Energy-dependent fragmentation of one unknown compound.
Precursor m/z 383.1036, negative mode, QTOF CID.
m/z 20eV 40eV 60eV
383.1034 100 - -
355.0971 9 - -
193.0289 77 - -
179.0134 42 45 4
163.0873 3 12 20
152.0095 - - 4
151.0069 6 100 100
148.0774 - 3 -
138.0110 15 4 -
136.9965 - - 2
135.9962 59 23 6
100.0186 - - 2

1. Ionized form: [M-H]-
2. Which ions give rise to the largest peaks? 193.0289 C8H6ClN4-, 179.0134 C7H4ClN4-, 163.0873 C9H11N2O-
3. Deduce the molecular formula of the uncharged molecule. C18H17ClN6O2
4. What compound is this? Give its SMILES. CN(C)C(=O)c1ccc(NC(=O)Cn2nnc(-c3cccc(Cl)c3)n2)cc1
5. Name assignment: 4-{2-[5-(3-chlorophenyl)-2H-1,2,3,4-tetrazol-2-yl]acetamido}-N,N-dimethylbenzamide
